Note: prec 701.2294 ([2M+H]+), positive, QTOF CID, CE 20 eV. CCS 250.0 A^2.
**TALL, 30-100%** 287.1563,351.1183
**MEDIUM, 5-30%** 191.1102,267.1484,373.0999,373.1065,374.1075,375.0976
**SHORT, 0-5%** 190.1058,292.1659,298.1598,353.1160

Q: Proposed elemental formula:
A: C17H19FN2O3S
Q: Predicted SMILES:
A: Cc1cc(CS(=O)(=O)N2CC3(CCCC3)c3cccc(F)c32)no1
